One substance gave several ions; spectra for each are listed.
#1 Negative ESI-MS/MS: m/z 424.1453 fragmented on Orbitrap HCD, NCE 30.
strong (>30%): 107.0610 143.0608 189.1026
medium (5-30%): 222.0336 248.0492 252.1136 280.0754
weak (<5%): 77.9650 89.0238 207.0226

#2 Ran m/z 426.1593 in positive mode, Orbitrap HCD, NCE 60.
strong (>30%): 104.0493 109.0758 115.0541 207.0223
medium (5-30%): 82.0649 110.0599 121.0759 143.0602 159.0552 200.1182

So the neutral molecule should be 425.1526 from 424.1453 as [M-H]-; 425.1520 from 426.1593 as [M+H]+.
Formula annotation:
C21H23N5O3S
Exercise: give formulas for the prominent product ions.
from the [M+H]+ precursor, 207.0223 C9H7N2O2S+; 200.1182 C12H14N3+; 143.0602 C9H7N2+; 110.0599 C6H8NO+; 109.0758 C6H9N2+
Q: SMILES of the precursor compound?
Cc1ccc(NC(=O)C2CCCN(S(=O)(=O)c3cnn(-c4ccccc4)c3)C2)nc1
